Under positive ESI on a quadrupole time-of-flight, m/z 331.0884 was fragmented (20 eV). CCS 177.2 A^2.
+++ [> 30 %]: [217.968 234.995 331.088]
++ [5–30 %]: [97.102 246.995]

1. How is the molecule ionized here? [M+H]+
2. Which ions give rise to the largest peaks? 246.995 C8H8ClN2O3S+; 234.995 C7H8ClN2O3S+; 217.968 C7H5ClNO3S+; 97.102 C7H13+
3. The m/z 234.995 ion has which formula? C7H8ClN2O3S+
4. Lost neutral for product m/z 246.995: C6H12
5. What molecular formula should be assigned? C14H19ClN2O3S
6. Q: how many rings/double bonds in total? 6
7. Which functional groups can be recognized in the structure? amide; sulfonamide; benzene ring; aryl chloride
8. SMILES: O=S(N)(=O)c1ccc(C(=O)NCC2(C(C)C)CC2)c(Cl)c1
